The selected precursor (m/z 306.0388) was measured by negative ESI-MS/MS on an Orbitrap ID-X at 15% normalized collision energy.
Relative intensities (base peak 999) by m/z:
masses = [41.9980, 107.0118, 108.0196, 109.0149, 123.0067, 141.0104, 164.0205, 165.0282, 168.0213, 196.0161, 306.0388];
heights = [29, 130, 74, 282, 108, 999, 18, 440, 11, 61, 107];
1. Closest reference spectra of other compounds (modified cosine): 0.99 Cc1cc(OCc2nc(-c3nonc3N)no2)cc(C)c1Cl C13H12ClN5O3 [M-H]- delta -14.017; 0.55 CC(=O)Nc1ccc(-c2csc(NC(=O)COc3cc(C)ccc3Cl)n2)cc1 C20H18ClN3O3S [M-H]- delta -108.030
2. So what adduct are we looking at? [M-H]-
3. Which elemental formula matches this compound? C12H10ClN5O3
4. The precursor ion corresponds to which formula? C12H9ClN5O3-
5. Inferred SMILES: Cc1cc(Cl)ccc1OCc1nc(-c2nonc2N)no1
